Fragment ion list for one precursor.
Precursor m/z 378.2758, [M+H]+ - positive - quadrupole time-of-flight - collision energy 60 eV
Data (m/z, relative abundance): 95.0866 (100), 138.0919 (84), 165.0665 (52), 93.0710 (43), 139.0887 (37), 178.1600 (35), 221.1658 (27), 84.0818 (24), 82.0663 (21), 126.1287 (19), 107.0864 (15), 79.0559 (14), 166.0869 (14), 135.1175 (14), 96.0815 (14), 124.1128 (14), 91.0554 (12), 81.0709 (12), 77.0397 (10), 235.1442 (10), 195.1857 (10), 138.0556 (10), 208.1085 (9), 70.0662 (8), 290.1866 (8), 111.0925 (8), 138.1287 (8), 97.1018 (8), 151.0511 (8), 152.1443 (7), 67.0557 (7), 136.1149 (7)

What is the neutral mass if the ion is [M+H]+? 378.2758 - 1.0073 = 377.2685 Da.
Neutral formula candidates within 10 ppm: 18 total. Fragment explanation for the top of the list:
C14H35N9OS 0.0 ppm, 86%
C21H35N3O3 +1.8 ppm, 90%
C14H32FN9O2 +5.9 ppm, 80%
C17H31N9O +8.9 ppm, 78%
Looks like C21H35N3O3 is the answer: fragments fit, +1.8 ppm, RDBE 6.
Explained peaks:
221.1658 C13H21N2O+, loss of C8H15NO2
178.1600 C12H20N+, loss of C9H16N2O3
165.0665 C8H9N2O2+, loss of C13H27NO
139.0887 C7H11N2O+, loss of C14H25NO2
138.0919 C8H12NO+, loss of C13H24N2O2
95.0866 C7H11+, loss of C14H25N3O3
93.0710 C7H9+, loss of C14H27N3O3
84.0818 C5H10N+, loss of C16H26N2O3; tetrahydropyridinium (piperidine type)
82.0663 C5H8N+, loss of C16H28N2O3
The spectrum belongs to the C21H35N3O3 compound CCC(CC)c1cc(C(=O)NC2CCN(CC3(O)CCCCC3)CC2)on1.
